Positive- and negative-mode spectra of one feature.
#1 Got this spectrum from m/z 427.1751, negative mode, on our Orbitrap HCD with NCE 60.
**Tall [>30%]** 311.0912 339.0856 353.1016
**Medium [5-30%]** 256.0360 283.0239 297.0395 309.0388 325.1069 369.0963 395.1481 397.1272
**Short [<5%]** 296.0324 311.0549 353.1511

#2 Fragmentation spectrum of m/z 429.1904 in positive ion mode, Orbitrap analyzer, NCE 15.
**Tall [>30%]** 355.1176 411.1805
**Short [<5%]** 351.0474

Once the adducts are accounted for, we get 428.1824 from 427.1751 as [M-H]-, 428.1831 from 429.1904 as [M+H]+.
Predicted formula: C24H28O7
Annotate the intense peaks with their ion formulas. from the [M-H]- precursor, 395.1481 C23H23O6-; 353.1016 C20H17O6-; 339.0856 C19H15O6-; 325.1069 C19H17O5-; 311.0912 C18H15O5-
Classify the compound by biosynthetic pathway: Shikimates and Phenylpropanoids; Xanthones; Plant xanthones
Enter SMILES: COc1c(O)cc2oc3cc(O)c(CC=C(C)C)c(O)c3c(=O)c2c1CCC(C)(C)O
Give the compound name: Garcinone d
Most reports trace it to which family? Clusiaceae
